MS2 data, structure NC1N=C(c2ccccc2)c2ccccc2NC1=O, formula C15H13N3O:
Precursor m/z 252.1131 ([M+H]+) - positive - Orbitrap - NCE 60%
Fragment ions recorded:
{95.0487, 0.02}; {104.0491, 0.06} (C7H6N+); {129.0443, 0.15} (C8H5N2+); {132.0440, 0.04} (C8H6NO+); {180.0806, 0.02} (C13H10N+); {207.0914, 1.00} (C14H11N2+)
